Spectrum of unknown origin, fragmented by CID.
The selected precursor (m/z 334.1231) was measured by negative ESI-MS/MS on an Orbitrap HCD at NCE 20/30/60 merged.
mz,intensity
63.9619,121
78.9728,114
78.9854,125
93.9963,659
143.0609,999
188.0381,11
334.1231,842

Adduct [M-H]- -> M = 334.1231 + 1.0073 = 335.1304 Da
31 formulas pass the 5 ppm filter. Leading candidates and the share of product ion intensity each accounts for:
C16H21N3O3S 0.0 ppm, 100%
C8H23ClFN7O2S -0.8 ppm, 100%
C10H22N7O2PS +3.1 ppm, 99%
Equal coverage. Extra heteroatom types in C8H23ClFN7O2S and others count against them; C16H21N3O3S stands (0.0 ppm, RDBE 8).
Top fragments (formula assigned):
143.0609 C9H7N2-, loss of C7H13NO3S
93.9963 CH4NO2S-, loss of C15H16N2O
78.9854 CH3O2S-, loss of C15H17N3O
78.9728 HNO2S-, loss of C16H19N2O
63.9619 O2S-, loss of C16H20N3O
With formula C16H21N3O3S, the structure that explains the spectrum is CS(=O)(=O)NC1CC(Cn2ccnc2-c2ccccc2)CC1O.
Other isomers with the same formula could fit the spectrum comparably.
